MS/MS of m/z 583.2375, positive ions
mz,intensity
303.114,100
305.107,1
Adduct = [2M+Na]+
Formula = C14H20N2O2S
Instrument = Bruker timsTOF Pro 2
Collision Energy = 40 eV
Ccs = 230.9
